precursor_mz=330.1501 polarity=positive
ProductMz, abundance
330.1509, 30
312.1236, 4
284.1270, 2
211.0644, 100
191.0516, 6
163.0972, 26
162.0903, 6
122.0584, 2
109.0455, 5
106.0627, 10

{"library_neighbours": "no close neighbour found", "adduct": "[M+Na]+", "formula": "C17H25NO2S", "fragments": "211.0644 C8H14NNaO2S+, 163.0972 C8H14NNaO+, 106.0627 C5H9NNa+", "smiles": "Cc1ccc(C)c(CS(=O)C(C)C(=O)NC2CCCC2)c1", "name": "N-cyclopentyl-2-[(2,5-dimethylphenyl)methanesulfinyl]propanamide", "instrument": "Bruker timsTOF Pro 2", "collision_energy": "stepped 20/40/60 eV", "ccs": "263.8"}
